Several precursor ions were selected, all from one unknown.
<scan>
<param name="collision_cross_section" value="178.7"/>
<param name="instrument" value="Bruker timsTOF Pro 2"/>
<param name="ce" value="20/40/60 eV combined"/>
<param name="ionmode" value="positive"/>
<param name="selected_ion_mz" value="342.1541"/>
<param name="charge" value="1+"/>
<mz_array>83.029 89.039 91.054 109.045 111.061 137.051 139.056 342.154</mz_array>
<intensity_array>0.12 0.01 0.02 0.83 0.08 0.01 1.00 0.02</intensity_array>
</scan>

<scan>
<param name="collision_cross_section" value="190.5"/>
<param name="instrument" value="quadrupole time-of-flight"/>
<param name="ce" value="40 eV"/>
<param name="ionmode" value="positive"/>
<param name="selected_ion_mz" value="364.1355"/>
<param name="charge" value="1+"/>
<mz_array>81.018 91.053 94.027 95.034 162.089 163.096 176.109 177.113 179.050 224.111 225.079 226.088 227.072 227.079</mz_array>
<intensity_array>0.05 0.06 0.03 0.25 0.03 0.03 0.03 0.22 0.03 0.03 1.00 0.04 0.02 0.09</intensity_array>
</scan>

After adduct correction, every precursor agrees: 341.1468 from 342.1541 as [M+H]+; 341.1463 from 364.1355 as [M+Na]+.
Which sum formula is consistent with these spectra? C17H24FNO3S. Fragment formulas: from the [M+H]+ precursor, 139.056 C8H8FO+, 111.061 C7H8F+, 109.045 C7H6F+, 83.029 C5H4F+. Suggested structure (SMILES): O(C)c1ccc(F)cc1CS(=O)CC(=O)NCC1CCCCC1.
